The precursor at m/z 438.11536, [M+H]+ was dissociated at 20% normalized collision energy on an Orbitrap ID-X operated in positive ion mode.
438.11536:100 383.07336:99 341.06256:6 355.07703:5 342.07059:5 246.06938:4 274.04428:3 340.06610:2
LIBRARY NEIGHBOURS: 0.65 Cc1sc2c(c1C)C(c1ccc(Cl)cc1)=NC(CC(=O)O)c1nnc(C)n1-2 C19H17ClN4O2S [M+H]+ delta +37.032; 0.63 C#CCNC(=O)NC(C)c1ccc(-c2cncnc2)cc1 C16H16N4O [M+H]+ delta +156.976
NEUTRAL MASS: 437.1077
FORMULA: C22H20ClN5OS
FRAGMENTS: 383.07336 C19H16ClN4OS+; 355.07703 C18H16ClN4S+; 341.06256 C17H14ClN4S+
SMILES: O=C(CC1N=C(c2ccc(Cl)cc2)c2c(sc(C)c2C)-n2c(C)nnc21)NCC#C
NAME: (+)-JQ1 PA
